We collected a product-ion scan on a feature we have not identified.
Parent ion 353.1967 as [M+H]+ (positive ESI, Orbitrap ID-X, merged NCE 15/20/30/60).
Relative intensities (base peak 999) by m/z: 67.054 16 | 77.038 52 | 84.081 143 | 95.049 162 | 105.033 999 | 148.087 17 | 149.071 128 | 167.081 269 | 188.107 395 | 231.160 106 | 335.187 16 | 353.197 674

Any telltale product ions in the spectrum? 105.033 = benzoyl; 84.081 = tetrahydropyridinium (piperidine type); 77.038 = phenyl. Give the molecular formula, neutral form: C20H24N4O2. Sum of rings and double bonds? 11. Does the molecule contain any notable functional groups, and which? amide, benzene ring, piperidine, pyrazole. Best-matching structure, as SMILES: O=C(NC1CCCN(C(=O)c2ccccc2)C1)c1n[nH]c2c1CCCC2.
